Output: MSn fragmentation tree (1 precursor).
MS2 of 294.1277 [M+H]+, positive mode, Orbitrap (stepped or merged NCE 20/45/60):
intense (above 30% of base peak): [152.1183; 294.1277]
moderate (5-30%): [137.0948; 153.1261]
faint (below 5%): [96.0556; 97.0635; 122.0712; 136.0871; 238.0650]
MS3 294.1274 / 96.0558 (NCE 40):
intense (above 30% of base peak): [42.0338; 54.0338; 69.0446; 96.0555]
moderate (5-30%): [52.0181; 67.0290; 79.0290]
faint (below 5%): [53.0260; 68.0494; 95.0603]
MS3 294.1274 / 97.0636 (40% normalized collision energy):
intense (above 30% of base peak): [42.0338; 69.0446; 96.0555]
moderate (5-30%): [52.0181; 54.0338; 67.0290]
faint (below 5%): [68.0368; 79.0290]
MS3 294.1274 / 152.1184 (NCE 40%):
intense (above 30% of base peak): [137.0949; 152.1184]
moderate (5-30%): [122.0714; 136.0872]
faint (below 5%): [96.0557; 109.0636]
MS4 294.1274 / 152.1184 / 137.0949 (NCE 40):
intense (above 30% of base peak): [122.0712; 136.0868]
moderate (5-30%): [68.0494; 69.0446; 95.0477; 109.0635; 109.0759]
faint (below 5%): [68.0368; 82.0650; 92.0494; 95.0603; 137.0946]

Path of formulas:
C14H20N3O2S+, minus C10H14O2S gives C4H6N3+
C14H20N3O2S+, minus C10H13O2S gives C4H7N3+
C14H20N3O2S+, minus C6H6O2S gives C8H14N3+, minus CH3 gives C7H11N3+
Formula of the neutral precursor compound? C14H19N3O2S. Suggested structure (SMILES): Cn1nc(C(C)(C)C)cc1NS(=O)(=O)c1ccccc1.
